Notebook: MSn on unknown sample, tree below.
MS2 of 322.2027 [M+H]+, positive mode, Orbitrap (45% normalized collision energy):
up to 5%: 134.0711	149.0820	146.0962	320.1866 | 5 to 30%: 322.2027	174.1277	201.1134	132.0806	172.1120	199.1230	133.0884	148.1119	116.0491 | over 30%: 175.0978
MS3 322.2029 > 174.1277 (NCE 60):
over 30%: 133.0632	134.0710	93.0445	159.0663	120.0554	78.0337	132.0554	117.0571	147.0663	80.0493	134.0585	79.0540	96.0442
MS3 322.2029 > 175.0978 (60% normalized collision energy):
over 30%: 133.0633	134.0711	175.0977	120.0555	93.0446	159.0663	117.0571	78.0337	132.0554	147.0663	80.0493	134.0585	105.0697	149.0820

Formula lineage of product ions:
C19H24N5+ -(C7H8N4)-> C12H16N+
C19H24N5+ -(C10H13N)-> C9H11N4+
FORMULA: C19H23N5
SMILES: Cc1cccc(N2CCN(c3nc4cccnc4n3C)CC2)c1C
